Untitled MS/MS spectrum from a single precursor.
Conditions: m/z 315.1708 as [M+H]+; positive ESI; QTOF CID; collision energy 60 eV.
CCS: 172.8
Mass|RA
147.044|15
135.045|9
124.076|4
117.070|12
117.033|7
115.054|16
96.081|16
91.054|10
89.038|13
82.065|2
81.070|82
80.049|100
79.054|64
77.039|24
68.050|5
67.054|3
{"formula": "C18H22N2O3", "groups": "urea; benzene ring; piperidine; pyrrolidine", "smiles": "O=C(NCC1(c2ccc3c(c2)OCO3)CC1)N1CC2CCC1C2"}
